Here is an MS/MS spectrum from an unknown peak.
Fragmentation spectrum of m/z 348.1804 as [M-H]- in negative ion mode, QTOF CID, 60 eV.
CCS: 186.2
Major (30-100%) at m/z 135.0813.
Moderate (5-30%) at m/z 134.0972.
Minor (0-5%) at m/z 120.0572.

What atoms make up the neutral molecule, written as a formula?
C19H27NO5
Structure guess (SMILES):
C1COCCC1C(CNC(=O)COc1ccccc1C(C)C)C(=O)O
Name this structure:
2-(oxan-4-yl)-3-{2-[2-(propan-2-yl)phenoxy]acetamido}propanoic acid
